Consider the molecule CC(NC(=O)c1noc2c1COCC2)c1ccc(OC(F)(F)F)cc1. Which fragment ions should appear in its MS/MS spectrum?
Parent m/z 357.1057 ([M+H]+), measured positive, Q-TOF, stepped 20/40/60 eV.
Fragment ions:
major (30-100%) | 103.0546 [C8H7+] / 189.0527 [C9H8F3O+]
moderate (5-30%) | 77.0386 [C6H5+] / 123.0608 / 152.0346 [C7H6NO3+] / 169.0618
minor (0-5%) | 80.0129 [C4H2NO+] / 96.0446 [C5H6NO+]
Ion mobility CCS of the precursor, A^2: 180.5
